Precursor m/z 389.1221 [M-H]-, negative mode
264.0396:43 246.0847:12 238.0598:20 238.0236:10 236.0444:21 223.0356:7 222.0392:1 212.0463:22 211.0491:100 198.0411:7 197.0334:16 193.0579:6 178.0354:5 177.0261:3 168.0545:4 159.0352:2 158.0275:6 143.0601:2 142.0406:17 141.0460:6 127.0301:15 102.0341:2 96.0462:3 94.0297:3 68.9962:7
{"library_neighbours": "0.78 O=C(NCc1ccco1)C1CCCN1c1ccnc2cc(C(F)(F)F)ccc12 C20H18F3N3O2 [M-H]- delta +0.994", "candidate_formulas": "C15H26Cl2F2N2O3 (+1.3 ppm), C19H17F3N4O2 (-2.5 ppm), C17H16F6N4 (+3.7 ppm), C14H17F3N6O4 (+7.8 ppm), C18H20FN4O3P (+9.4 ppm); 147 CHNOPSFCl formulas within 10 ppm", "formula": "C19H17F3N4O2", "smiles": "O=C(NCc1ccco1)C1CCCN1c1nc(C(F)(F)F)nc2ccccc12", "instrument": "Bruker timsTOF Pro 2", "collision_energy": "60 eV", "ccs": "179.7"}
